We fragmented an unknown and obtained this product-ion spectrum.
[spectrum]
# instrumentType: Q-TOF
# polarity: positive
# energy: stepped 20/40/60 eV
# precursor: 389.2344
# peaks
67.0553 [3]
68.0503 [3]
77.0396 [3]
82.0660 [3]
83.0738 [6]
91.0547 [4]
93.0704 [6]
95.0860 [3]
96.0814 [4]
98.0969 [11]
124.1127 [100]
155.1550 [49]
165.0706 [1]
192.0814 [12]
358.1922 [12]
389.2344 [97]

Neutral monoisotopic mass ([M+H]+): 389.2344 - 1.0073 = 388.2271 Da
Elemental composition C24H28N4O (+2.1 ppm, RDBE 13), picked from 53 formulas within 10 ppm.
Assign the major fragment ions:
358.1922 C23H24N3O+, loss of methylamine (CH5N)
192.0814 C14H10N+, loss of C10H19N3O
155.1550 C9H19N2+, loss of C15H10N2O
124.1127 C8H14N+, loss of C16H15N3O
98.0969 C6H12N+, loss of C18H17N3O
Fragment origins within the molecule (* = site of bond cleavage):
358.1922 *C1CCC(*)CC(N(C)C(=O)NCc2ccc(-c3ccccc3C#N)cc2)C1
192.0814 *Cc1ccc(-c2ccccc2C#N)cc1
155.1550 *N(C)C1CC2CCC(C1)N2C
124.1127 *C1CC2CCC(C1)N2C
The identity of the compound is CN(C(=O)NCc1ccc(-c2ccccc2C#N)cc1)C1CC2CCC(C1)N2C, formula C24H28N4O.
